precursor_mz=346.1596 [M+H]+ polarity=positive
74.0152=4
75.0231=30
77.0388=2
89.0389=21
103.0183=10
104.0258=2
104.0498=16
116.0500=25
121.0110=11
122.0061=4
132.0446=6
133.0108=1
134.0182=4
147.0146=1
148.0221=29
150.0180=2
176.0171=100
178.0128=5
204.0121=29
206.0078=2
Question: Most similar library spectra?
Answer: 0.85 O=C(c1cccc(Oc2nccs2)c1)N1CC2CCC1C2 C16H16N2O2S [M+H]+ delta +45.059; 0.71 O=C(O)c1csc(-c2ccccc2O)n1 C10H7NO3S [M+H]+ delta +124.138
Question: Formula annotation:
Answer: C18H23N3O2S
Question: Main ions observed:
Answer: 204.0121 C10H6NO2S+; 176.0171 C9H6NOS+; 75.0231 C6H3+
Question: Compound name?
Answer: N-(propan-2-yl)-1-[3-(1,3-thiazol-2-yloxy)benzoyl]piperidin-3-amine
Question: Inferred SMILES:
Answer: CC(C)NC1CCCN(C(=O)c2cccc(Oc3nccs3)c2)C1
Question: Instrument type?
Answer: Bruker timsTOF Pro 2
Question: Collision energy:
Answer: 60 eV
Question: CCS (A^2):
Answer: 186.0
